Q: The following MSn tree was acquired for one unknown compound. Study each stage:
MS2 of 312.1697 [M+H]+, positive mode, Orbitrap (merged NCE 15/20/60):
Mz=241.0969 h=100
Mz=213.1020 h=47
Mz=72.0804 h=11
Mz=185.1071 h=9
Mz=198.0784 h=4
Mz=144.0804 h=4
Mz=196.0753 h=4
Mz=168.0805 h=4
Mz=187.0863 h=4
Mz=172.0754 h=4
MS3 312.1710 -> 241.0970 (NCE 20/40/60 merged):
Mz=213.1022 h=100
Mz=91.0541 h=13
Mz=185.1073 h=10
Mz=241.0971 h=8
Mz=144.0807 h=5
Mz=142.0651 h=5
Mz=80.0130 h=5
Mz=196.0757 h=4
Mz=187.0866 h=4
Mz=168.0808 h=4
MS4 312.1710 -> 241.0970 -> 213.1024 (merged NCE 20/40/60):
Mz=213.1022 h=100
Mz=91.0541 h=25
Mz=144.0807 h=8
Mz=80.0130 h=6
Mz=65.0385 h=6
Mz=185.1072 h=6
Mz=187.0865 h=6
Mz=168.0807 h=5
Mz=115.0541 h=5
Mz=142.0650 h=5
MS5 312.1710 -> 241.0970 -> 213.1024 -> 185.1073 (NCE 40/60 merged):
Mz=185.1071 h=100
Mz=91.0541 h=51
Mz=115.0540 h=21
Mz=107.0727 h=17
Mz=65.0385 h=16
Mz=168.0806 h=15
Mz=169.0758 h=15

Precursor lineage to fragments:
C18H22N3O2+ -(C4H9N)-> C14H13N2O2+ -(CO)-> C13H13N2O+ -(CO)-> C12H13N2+
{"formula": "C18H21N3O2", "smiles": "Cc1ccc(-c2ccc(=O)n(C(C)C(=O)N3CCCC3)n2)cc1"}
